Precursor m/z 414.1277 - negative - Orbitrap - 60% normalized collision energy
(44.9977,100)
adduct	[M+HCOO]-
formula	C17H18F3N3O3
class	Organoheterocyclic compounds > Azolidines > Imidazolidines
smiles	N1(CCCCO)C(=O)N(c2ccc(C#N)c(C(F)(F)F)c2)C(=O)C1(C)C
